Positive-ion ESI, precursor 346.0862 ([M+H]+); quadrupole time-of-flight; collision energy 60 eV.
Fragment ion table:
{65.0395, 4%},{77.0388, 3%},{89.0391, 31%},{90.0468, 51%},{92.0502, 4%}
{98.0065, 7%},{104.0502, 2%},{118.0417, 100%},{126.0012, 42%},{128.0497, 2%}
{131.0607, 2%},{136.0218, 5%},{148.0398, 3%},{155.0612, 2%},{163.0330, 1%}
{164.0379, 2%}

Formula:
C16H15N3O4S
Can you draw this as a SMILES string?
Cc1ccc([N+](=O)[O-])c(C(=O)Nc2sccc2C(=O)NC2CC2)c1
